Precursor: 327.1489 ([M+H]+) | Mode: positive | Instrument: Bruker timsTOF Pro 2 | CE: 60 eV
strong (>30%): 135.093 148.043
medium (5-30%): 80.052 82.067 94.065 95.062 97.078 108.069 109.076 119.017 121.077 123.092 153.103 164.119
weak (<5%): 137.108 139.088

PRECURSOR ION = C14H23N4O3S+
FRAGMENTS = 164.119 C9H14N3+; 153.103 C8H13N2O+; 148.043 C5H10NO2S+; 135.093 C8H11N2+; 123.092 C7H11N2+; 119.017 C4H7O2S+; 109.076 C6H9N2+; 97.078 C5H9N2+
FORMULA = C14H22N4O3S
RDBE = 6
GROUPS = amide; tertiary amine; pyrazole
SMILES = c1c(C)nn(C2CN(CC(=O)NC3CCS(=O)(=O)C3)C2)c1C
